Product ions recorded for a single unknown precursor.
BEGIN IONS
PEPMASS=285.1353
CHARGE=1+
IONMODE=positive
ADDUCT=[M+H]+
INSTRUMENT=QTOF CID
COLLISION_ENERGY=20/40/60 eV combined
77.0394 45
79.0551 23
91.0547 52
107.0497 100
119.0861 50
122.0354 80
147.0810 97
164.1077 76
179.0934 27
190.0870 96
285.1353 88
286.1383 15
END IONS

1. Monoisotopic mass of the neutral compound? 284.1273
2. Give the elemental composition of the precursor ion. C15H17N4O2+
3. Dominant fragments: 190.0870 C11H12NO2+; 164.1077 C10H14NO+; 147.0810 C10H11O+; 122.0354 C5H4N3O+; 119.0861 C9H11+; 107.0497 C7H7O+; 91.0547 C7H7+; 77.0394 C6H5+
4. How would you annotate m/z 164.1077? C10H14NO+
5. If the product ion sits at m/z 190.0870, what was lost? C4H5N3
6. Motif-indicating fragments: 91.0547 = benzyl/tropylium; 77.0394 = phenyl
7. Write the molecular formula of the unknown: C15H16N4O2
8. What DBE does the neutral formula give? 10
9. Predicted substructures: urea; benzene ring
10. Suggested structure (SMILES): c1cccc2c1OCC(C)N(C(=O)Nc1cccnn1)C2
